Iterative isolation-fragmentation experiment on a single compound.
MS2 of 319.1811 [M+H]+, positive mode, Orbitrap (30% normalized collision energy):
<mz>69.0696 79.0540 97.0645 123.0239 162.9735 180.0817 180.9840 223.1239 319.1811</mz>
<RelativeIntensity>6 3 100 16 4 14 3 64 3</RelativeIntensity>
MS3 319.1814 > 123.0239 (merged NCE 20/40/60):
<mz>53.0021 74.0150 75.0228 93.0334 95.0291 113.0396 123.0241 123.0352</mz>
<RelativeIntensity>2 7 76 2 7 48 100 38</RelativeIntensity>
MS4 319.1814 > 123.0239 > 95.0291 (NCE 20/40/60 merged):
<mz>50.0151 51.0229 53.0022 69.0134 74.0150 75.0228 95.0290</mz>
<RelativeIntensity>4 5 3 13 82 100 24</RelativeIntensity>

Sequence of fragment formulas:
C18H24FN2O2+ -(C11H20N2O)-> C7H4FO+ -(CO)-> C6H4F+
Question: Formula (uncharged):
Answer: C18H23FN2O2
Question: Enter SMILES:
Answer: CC1(C)CC1C(=O)N1CCCN(C(=O)c2ccc(F)cc2)CC1
